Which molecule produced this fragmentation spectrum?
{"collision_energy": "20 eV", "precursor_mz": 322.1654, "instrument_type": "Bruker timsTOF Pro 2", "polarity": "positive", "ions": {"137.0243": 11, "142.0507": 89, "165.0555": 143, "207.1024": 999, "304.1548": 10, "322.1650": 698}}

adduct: [M+H]+
formula: C17H23NO5
smiles: CCCOc1ccc(C(=O)N2CCC(C(=O)O)C2)cc1OCC
name: 1-(3-ethoxy-4-propoxybenzoyl)pyrrolidine-3-carboxylic acid
